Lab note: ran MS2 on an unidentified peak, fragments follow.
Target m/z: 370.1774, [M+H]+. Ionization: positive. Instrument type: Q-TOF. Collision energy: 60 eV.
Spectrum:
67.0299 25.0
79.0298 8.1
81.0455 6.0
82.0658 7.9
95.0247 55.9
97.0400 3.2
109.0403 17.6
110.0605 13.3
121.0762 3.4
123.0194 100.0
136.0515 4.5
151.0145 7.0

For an [M+H]+ ion, the uncharged species has mass 370.1774 - 1.0073 = 369.1701 Da.
Mass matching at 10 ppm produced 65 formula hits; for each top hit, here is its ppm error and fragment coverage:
C17H24FN3O5 +0.3 ppm, 100%
C13H23N9O2S +1.6 ppm, 100%
C20H23N3O4 +3.4 ppm, 100%
C17H27N3O4S -5.7 ppm, 100%
Rather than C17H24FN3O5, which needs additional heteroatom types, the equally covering C20H23N3O4 is selected (+3.4 ppm, RDBE 11).
Annotated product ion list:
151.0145 C6H3N2O3+, loss of C14H21NO
123.0194 C5H3N2O2+, loss of C15H21NO2
110.0605 C6H8NO+, loss of C14H16N2O3
109.0403 C5H5N2O+, loss of C15H19NO3
95.0247 C4H3N2O+, loss of C16H21NO3
82.0658 C5H8N+, loss of C15H16N2O4
79.0298 C4H3N2+, loss of C16H21NO4
Each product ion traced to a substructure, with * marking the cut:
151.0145 *C(=O)c1cnc(C(=O)O)cn1
123.0194 *c1cnc(C(=O)O)cn1
110.0605 *C(=O)N1CCC(*)CC1
82.0658 *C1CCN(*)CC1
All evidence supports C20H23N3O4 with the connectivity n1cc(C(=O)O)ncc1C(=O)N1CCC(Oc2ccc(C(C)C)cc2)CC1.
Similar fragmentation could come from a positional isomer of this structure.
